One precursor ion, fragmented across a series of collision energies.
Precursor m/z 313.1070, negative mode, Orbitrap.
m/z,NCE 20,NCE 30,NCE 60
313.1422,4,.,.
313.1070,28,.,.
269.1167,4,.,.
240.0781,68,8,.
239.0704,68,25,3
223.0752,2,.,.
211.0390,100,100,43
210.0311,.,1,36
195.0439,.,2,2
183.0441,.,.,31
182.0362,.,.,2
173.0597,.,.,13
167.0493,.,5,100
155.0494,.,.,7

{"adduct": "[M-H]-", "formula": "C18H18O5", "smiles": "CCOc1ccc(C(=O)c2ccccc2C(=O)O)cc1OCC"}
